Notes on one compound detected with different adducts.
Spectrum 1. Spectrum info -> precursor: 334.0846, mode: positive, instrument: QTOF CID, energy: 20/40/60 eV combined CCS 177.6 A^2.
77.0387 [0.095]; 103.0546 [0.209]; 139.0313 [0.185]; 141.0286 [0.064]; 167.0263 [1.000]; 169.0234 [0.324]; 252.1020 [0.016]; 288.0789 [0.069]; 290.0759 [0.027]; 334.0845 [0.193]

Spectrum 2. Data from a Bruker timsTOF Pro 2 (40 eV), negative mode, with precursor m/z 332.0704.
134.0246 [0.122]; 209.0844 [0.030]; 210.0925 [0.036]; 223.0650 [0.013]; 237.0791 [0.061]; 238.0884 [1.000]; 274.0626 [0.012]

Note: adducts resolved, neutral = 333.0773 from 334.0846 as [M+H]+, 333.0777 from 332.0704 as [M-H]-.
- Which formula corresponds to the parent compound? C17H16ClNO4
- Determine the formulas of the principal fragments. from the [M-H]- precursor, 238.0884 C15H12NO2-, 237.0791 C15H11NO2-, 210.0925 C14H12NO-, 134.0246 C7H4NO2-
- Translate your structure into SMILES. c1(C)cc(Cl)c(C(=O)Nc2cccc(OCC(=O)O)c2)cc1C
